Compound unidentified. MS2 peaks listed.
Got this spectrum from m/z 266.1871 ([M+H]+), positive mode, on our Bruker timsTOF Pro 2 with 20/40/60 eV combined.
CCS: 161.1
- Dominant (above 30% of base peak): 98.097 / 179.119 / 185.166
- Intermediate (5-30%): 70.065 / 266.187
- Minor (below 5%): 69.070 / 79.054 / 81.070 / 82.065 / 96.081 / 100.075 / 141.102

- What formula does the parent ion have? C14H24N3O2+
- Which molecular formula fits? C14H23N3O2
- How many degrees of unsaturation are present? 5
- Best-matching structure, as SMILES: C#CCNC(=O)N1CCCCC1CN1CCOCC1
